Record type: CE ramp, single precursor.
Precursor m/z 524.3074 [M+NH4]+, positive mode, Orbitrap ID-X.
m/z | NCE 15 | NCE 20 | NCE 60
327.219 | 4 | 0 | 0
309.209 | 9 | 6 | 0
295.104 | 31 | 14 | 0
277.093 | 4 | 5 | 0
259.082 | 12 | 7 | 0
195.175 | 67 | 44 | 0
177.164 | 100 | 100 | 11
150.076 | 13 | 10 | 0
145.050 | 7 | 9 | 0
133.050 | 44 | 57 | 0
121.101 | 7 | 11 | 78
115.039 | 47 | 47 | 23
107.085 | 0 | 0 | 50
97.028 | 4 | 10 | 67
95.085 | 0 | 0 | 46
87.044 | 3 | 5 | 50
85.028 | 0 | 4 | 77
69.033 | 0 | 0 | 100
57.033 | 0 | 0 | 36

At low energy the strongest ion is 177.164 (C13H21+), but at high energy 69.033 (C4H5O+) outgrows it.
Question: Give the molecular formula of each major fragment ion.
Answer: 259.082 C11H15O7+; 195.175 C13H23O+; 177.164 C13H21+; 133.050 C5H9O4+; 121.101 C9H13+; 115.039 C5H7O3+; 107.085 C8H11+; 97.028 C5H5O2+
Question: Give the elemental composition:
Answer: C24H42O11
Question: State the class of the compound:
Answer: Terpene glycosides
Question: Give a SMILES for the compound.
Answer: CC(O)C=CC1C(C)CC(OC2OC(COC3OCC(O)(CO)C3O)C(O)C(O)C2O)CC1(C)C
